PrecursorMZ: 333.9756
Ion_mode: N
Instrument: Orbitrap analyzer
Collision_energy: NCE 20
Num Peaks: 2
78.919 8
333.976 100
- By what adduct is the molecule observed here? [M-H]-
- Composition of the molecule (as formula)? C11H14BrNO4S
- Annotated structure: O=C(NS(=O)(=O)C1CCCCC1)c1coc(Br)c1
